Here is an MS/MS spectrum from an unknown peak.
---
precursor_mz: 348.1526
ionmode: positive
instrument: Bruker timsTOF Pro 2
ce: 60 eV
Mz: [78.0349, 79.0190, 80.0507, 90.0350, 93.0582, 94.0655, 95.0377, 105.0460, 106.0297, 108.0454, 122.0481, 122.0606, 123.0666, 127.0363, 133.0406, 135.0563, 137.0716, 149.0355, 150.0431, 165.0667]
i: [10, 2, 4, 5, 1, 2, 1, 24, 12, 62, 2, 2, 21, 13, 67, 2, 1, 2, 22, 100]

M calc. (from [M+H]+): 348.1526 - 1.0073 = 347.1453 Da
Taking C18H19F2N3O2 from the 61 candidates at 10 ppm (+2.3 ppm error, RDBE 10).
Given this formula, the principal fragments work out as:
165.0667 C8H9N2O2+, loss of C10H11F2N
150.0431 C7H6N2O2+, loss of C11H14F2N
127.0363 C7H5F2+, loss of C11H15N3O2
123.0666 C7H9NO+, loss of C11H11F2N2O
Substructures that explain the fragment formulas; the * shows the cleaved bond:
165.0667 *C(=O)NCc1ccc(OC)nc1
150.0431 *Oc1ccc(CNC(*)=O)cn1
127.0363 *Cc1ccc(F)cc1F
123.0666 *Cc1ccc(OC)nc1
Verdict: COc1ccc(CNC(=O)N(Cc2ccc(F)cc2F)C2CC2)cn1 (formula C18H19F2N3O2).
